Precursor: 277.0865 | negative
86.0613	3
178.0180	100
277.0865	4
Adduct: [M-H]-
Formula: C13H15ClN4O
Precursor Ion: C13H14ClN4O-
Fragments: 178.0180 C8H5ClN3-
Smiles: CN(C)C(=O)CCNc1cnc2cc(Cl)ccc2n1
Name: 3-[(6-chloroquinoxalin-2-yl)amino]-N,N-dimethylpropanamide
Instrument: Bruker timsTOF Pro 2
Collision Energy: 20 eV
Ccs: 163.0
